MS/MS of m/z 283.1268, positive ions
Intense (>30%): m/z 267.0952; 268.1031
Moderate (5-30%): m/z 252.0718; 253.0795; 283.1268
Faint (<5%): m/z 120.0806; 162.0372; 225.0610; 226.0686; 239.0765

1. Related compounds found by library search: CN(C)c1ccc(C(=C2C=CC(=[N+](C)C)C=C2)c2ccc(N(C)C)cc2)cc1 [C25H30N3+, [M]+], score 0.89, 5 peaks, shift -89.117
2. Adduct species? [M]+
3. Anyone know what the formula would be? C17H19N2S+
4. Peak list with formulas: 268.1031 C16H16N2S+, 267.0952 C16H15N2S+, 253.0795 C15H13N2S+, 252.0718 C15H12N2S+
5. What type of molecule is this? Organoheterocyclic compounds / Benzothiazoles
6. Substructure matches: aniline nitrogen; benzene ring; thiazole
7. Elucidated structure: Cc1ccc2c(c1)sc(-c1ccc(N(C)C)cc1)[n+]2C
8. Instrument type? Orbitrap ID-X
9. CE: 60% (normalized)
